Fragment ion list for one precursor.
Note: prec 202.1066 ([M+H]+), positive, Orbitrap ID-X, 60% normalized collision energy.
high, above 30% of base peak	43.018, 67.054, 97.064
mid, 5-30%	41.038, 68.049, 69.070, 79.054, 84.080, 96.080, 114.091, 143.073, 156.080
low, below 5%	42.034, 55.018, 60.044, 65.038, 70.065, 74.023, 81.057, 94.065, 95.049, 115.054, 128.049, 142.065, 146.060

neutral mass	201.1001
precursor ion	C9H16NO4+
fragments	114.091 C6H12NO+, 97.064 C6H9O+, 69.070 C5H9+, 67.054 C5H7+, 43.018 C2H3O+
formula	C9H15NO4
rdbe	3
groups	carboxylic acid; amide
smiles	CC(=O)NC(C(=O)O)C1CCOCC1
